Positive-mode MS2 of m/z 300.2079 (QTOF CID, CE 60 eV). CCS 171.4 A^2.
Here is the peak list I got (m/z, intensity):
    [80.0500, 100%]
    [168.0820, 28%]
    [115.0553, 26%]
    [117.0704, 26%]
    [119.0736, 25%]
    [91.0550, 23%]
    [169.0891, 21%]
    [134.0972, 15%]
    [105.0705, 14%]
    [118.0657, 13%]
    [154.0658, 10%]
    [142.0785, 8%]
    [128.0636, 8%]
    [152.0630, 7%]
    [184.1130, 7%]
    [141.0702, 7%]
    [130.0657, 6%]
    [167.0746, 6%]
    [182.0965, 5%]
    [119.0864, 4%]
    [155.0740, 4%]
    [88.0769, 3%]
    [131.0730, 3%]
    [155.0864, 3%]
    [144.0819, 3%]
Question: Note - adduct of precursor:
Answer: [M+H]+
Question: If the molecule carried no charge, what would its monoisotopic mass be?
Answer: 299.1998
Question: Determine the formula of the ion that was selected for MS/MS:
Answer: C18H26N3O+
Question: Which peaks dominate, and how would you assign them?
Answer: 168.0820 C12H10N+, 115.0553 C9H7+, 80.0500 C5H6N+
Question: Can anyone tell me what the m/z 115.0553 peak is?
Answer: C9H7+
Question: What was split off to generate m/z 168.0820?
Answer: C6H16N2O
Question: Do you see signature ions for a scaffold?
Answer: 91.0550 = benzyl/tropylium
Question: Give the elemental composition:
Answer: C18H25N3O
Question: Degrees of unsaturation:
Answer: 8
Question: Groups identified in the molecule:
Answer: secondary amine, tertiary amine, benzene ring, morpholine
Question: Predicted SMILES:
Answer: Cc1cccc(C(CNCc2cc[nH]c2)N2CCOCC2)c1
Question: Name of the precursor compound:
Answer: [2-(3-methylphenyl)-2-(morpholin-4-yl)ethyl][(1H-pyrrol-3-yl)methyl]amine
